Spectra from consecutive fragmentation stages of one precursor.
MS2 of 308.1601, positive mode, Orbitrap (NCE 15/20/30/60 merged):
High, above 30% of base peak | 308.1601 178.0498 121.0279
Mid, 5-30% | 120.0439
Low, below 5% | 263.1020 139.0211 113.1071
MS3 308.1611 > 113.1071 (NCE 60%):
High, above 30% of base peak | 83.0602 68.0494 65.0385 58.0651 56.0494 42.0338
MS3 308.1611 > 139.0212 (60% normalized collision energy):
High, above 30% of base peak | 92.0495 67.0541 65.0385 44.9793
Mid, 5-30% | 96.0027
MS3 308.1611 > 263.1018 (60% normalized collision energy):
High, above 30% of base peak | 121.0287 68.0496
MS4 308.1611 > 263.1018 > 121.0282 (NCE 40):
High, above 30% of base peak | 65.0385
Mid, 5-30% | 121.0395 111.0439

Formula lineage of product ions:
C15H22N3O4+ -(C9H9NO4)-> C6H13N2+
C15H22N3O4+ -(C2H7N)-> C13H15N2O4+ -(C6H10N2O2)-> C7H5O2+
Adduct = [M+H]+
Formula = C15H21N3O4
Smiles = CN(C)C1CN(C(=O)c2ccc(OCC(N)=O)cc2)CC1O
